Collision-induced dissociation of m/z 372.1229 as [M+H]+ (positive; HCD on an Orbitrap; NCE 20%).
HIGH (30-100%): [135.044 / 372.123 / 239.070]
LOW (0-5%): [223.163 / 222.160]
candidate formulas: C21H19F2NOS (+0.2 ppm), C23H17NO4 (-0.4 ppm), C17H18N5O3P (+2.4 ppm), C10H22ClN7O4S (+3.7 ppm), C11H20F2N5O5P (-3.7 ppm); 54 CHNOPSFCl formulas within 5 ppm
formula: C23H17NO4
diagnostic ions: 135.044 = methylenedioxybenzyl or methoxybenzoyl
class: Phenylpropanoids and polyketides / Isoflavonoids
groups: amide; methoxy; benzene ring
smiles: COc1cccc(C(=O)Nc2oc3ccccc3c(=O)c2-c2ccccc2)c1
